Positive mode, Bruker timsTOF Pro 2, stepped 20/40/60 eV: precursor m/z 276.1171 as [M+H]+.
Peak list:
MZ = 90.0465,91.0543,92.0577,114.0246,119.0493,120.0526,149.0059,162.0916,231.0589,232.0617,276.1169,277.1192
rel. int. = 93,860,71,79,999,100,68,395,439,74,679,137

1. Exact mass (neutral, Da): 275.1092
2. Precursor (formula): C14H18N3OS+
3. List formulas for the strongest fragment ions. 231.0589 C12H11N2OS+, 162.0916 C10H12NO+, 149.0059 C8H5OS+, 119.0493 C8H7O+, 114.0246 C4H6N2S+, 91.0543 C7H7+, 90.0465 C7H6+
4. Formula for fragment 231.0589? C12H11N2OS+
5. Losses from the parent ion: C2H7N (dimethylamine or ethylamine) to 231.0589
6. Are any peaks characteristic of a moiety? 91.0543 = benzyl/tropylium
7. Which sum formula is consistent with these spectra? C14H17N3OS
8. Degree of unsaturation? 8
9. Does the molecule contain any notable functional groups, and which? amide; thioether; benzene ring; imidazole
10. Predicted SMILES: CCNC(=O)c1cccc(CSc2nccn2C)c1
